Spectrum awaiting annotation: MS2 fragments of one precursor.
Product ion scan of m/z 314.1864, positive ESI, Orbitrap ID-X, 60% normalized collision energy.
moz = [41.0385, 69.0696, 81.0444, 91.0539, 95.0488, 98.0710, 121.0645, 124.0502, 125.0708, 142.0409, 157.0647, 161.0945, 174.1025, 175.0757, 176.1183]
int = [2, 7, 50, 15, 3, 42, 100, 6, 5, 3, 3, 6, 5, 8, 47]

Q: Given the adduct [M+H]+, what is the neutral mass? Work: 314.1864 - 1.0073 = 313.1791 Da.
Filtering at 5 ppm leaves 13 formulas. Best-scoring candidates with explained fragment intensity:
C18H23N3O2 +0.3 ppm, 100%
C11H23N9S -1.9 ppm, 60%
C13H24ClN7 +3.0 ppm, 57%
C15H24FN3O3 -3.3 ppm, 95%
Fragment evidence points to C18H23N3O2; deviation +0.3 ppm, 9 rings plus double bonds.
With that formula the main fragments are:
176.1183 C10H14N3+, loss of C8H10O2
161.0945 C9H11N3+, loss of C9H13O2
121.0645 C8H9O+, loss of C10H15N3O
98.0710 C4H8N3+, loss of C14H16O2
91.0539 C7H7+, loss of C11H17N3O2; benzyl/tropylium
81.0444 C4H5N2+, loss of C14H19NO2
69.0696 C5H9+, loss of C13H15N3O2
Parts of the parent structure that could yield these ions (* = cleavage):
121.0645 *Cc1cccc(OC)c1
98.0710 *Nc1cnn(*)c1C
91.0539 *Cc1cccc(*)c1
81.0444 *c1cnn(*)c1C
The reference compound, c1nn(C2CCCC2)c(C)c1NC(=O)Cc1cccc(OC)c1, has the formula C18H23N3O2.
